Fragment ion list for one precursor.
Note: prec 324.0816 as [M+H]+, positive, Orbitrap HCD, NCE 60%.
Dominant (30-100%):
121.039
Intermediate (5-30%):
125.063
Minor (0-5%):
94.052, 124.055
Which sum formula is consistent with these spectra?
C14H14FN3O3S
Can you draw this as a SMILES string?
CS(=O)(=O)N(CC(=O)Nc1cccnc1)c1cccc(F)c1
